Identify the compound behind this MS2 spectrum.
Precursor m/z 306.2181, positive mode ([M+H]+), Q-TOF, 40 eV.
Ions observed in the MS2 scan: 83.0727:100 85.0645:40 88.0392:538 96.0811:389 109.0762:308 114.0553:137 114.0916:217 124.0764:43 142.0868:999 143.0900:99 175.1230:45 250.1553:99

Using [M+H]+, the arithmetic 306.2181 - 1.0073 gives 305.2108 Da for M.
Formula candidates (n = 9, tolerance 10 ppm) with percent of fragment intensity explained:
C10H27N9S -0.6 ppm, 63%
C17H27N3O2 +1.6 ppm, 97%
C14H28FN3O3 -2.1 ppm, 80%
C15H32NO3P -3.8 ppm, 80%
C14H31N3O2S -9.4 ppm, 80%
Top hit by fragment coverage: C17H27N3O2 [+1.6 ppm, RDBE 6]
Consistent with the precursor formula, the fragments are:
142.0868 C7H12NO2+, loss of C10H16N2
114.0916 C6H12NO+, loss of C11H16N2O
114.0553 C5H8NO2+, loss of C12H20N2
109.0762 C6H9N2+, loss of C11H19NO2
96.0811 C6H10N+, loss of C11H18N2O2
88.0392 C3H6NO2+, loss of C14H22N2
83.0727 C5H9N+, loss of C12H19N2O2
Assigned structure Cc1cccc(NC2CCN(CC(=O)OC(C)(C)C)CC2)n1; molecular formula C17H27N3O2.
